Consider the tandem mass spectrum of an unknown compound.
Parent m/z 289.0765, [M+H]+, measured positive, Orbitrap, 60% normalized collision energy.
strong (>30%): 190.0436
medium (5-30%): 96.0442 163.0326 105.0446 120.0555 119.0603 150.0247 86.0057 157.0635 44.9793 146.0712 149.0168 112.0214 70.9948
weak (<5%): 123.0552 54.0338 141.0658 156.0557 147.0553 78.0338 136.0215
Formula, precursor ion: C13H13N4O2S+
Assign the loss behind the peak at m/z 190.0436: C4H5NO2
Which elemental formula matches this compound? C13H12N4O2S
Can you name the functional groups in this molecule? imide; pyridine; thiazole
Molecular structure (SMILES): O=C1CCC(=O)N1Cc1csc(Nc2ccccn2)n1
